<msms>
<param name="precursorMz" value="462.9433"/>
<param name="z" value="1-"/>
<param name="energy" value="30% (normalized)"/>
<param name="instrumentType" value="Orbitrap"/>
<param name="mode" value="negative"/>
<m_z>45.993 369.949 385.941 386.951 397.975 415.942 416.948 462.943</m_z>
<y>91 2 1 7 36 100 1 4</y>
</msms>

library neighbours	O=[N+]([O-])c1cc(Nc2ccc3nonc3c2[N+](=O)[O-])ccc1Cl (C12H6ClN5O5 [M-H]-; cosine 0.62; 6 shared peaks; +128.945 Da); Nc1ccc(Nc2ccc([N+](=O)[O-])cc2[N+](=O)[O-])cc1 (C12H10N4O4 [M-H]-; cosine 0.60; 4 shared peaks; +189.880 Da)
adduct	[M-H]-
candidate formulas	C21H11Cl2FO3S2 (-1.1 ppm), C15H10Cl2F4O6S (-1.2 ppm), C13H4Cl2F6N4O4 (-1.7 ppm), C14H7F2N2O10PS (-4.6 ppm), C15H7ClF2N2O9S (-5.0 ppm); 163 CHNOPSFCl formulas within 5 ppm
formula	C13H4Cl2F6N4O4
fragments	415.942 C13H2Cl2F6N3O2-, 397.975 C13H3ClF6N3O3-, 45.993 NO2-
class	Benzene and substituted derivatives / Trifluoromethylbenzenes
smiles	FC(F)(F)c1cc([N+](=O)[O-])c(Nc2ncc(C(F)(F)F)cc2Cl)c([N+](=O)[O-])c1Cl
name	Fluazinam
